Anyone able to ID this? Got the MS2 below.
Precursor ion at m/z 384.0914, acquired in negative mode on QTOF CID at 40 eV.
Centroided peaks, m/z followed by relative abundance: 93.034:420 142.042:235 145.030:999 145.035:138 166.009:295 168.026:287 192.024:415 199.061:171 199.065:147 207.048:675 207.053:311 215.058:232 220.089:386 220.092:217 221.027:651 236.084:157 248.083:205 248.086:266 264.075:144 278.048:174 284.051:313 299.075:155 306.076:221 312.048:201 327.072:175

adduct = [M-H]-
fragments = 221.027 C11H9O3S-; 166.009 C8H6O2S-; 145.030 C9H5O2-
formula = C20H19NO5S
groups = amide, sulfone, benzene ring
smiles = CC(c1ccc(S(C)(=O)=O)cc1)N(C)C(=O)c1cc(=O)c2ccccc2o1
